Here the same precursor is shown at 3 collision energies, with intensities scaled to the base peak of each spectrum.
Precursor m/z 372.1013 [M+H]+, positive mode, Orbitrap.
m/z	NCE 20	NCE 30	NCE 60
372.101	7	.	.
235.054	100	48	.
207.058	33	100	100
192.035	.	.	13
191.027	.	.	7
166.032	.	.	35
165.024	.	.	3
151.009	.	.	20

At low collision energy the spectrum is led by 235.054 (C11H11N2O2S+); at high energy, 207.058 (C10H11N2OS+) takes over.
FRAGMENTS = 235.054 C11H11N2O2S+, 207.058 C10H11N2OS+, 192.035 C9H8N2OS+, 166.032 C8H8NOS+, 151.009 C7H5NOS+
FORMULA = C18H17N3O4S
SMILES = COc1cccc2sc(N(C)CC(=O)Nc3ccc4c(c3)OCO4)nc12
